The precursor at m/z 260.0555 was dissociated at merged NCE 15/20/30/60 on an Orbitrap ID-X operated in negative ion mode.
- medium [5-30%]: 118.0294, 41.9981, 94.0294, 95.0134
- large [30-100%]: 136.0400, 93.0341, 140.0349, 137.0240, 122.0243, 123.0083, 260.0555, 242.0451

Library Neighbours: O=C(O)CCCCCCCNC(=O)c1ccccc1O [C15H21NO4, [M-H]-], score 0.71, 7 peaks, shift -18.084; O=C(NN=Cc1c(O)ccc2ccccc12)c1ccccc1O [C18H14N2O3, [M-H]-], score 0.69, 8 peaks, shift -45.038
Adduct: [M-H]-
Formula: C13H11NO5
Fragments: 140.0349 C6H6NO3-, 137.0240 C7H5O3-, 136.0400 C7H6NO2-, 122.0243 C6H4NO2-, 93.0341 C6H5O-
Smiles: O=C(NC1=CC(=O)C2OC2C1O)c1ccccc1O
Name: (+)-DHMEQ
